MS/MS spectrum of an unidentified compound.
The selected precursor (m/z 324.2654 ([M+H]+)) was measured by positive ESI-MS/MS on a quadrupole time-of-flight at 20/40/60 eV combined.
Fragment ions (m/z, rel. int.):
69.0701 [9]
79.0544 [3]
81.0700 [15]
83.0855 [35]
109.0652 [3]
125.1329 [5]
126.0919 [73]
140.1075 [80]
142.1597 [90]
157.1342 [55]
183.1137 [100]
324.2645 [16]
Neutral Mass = 323.2573
Precursor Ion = C18H34N3O2+
Fragments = 183.1137 C9H15N2O2+, 142.1597 C9H20N+, 140.1075 C8H14NO+
Formula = C18H33N3O2
Rdbe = 4
Groups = amide, urea
Smiles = N(C)C(=O)C1CCC(NC(=O)NCC2CCCCC2CC)CC1
